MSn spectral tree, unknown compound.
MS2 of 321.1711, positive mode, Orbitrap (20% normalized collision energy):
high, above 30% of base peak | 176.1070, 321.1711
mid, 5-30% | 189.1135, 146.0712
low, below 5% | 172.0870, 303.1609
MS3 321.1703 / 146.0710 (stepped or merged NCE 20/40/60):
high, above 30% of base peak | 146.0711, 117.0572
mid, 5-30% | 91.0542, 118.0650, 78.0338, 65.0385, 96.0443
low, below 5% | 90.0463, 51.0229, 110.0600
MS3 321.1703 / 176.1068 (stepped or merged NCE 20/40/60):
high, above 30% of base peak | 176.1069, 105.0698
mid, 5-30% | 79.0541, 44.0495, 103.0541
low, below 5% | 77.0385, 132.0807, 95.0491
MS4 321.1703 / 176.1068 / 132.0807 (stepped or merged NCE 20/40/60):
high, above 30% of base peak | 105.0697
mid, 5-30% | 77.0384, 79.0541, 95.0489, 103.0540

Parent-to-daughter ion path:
C19H21N4O+, minus C11H13NO gives C8H8N3+
C19H21N4O+, minus C8H7N3 gives C11H14NO+, minus C2H4O gives C9H10N+
Note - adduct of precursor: [M+H]+
Q: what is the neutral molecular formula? C19H20N4O
Report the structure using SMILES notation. Cc1cccc(CC(=O)NCCn2ccc(-c3ccccn3)n2)c1
